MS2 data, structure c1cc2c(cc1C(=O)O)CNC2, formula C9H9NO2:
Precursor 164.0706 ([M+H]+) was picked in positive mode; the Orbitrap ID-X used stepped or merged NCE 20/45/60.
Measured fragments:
tall, above 30% of base peak	164.0707 [C9H10NO2+]
medium, 5-30%	91.0539 [C7H7+],93.0696 [C7H9+],95.0489 [C6H7O+],119.0490 [C8H7O+],135.0440 [C8H7O2+]
short, below 5%	77.0383 [C6H5+],107.0489 [C7H7O+],109.0646 [C7H9O+],137.0597 [C8H9O2+]
